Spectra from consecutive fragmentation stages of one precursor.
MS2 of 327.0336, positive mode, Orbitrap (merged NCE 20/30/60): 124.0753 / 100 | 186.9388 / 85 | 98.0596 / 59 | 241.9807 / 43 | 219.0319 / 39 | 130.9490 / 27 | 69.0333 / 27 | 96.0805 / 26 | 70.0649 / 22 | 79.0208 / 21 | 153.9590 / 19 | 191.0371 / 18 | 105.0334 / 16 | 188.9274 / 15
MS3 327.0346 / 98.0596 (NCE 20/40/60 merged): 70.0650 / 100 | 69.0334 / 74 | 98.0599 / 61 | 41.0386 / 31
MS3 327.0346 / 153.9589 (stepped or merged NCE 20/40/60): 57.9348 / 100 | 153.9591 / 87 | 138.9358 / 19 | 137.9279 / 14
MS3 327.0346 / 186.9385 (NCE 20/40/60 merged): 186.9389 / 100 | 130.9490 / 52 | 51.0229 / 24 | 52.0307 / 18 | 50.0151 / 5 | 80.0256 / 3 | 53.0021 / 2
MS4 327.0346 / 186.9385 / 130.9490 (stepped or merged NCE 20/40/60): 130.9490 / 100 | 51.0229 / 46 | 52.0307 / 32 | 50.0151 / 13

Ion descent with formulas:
C13H16BrN2O3+, minus C8H8BrNO2 gives C5H8NO+
C13H16BrN2O3+, minus C7H12N2O gives C6H4BrO2+, minus C2O2 gives C4H4Br+
Q: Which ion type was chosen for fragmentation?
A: [M+H-H2O]+
Q: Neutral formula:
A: C13H17BrN2O4
Q: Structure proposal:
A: N1(CC(O)CNC(=O)c2cc(C)c(Br)o2)CCCC1=O
